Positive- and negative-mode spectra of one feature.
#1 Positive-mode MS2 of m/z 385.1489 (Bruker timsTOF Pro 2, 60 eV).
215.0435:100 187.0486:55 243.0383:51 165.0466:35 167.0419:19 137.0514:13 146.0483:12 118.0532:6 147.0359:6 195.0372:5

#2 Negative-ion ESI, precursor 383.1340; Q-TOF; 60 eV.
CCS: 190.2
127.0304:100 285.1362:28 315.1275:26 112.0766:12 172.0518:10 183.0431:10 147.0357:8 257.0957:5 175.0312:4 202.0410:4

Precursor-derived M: 384.1416 from 385.1489 as [M+H]+; 384.1413 from 383.1340 as [M-H]-.
formula: C17H19F3N4O3
fragments: from the [M-H]- precursor, 285.1362 C15H17N4O2-, 257.0957 C14H13N2O3-, 172.0518 C9H6N3O-, 127.0304 C8H3N2-, 112.0766 C6H10NO-
smiles: O=C(NC)C1(C)CCN(C(=O)c2ccc3c(c2)[nH]c(=O)n3CC(F)(F)F)C1
